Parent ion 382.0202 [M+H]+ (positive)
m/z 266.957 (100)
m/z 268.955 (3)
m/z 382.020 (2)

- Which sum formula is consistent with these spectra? C15H13BrFN3O3
- For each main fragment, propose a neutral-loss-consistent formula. 266.957 C10H5BrFN2O+
- What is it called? 2-{1-[4-bromo-1-(4-fluorophenyl)-1H-pyrazol-3-yl]-N-cyclopropylformamido}acetic acid
- Can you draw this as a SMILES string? O=C(O)CN(C(=O)c1nn(-c2ccc(F)cc2)cc1Br)C1CC1
- MS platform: Bruker timsTOF Pro 2
- Energy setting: 20 eV
- Collision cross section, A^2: 174.5
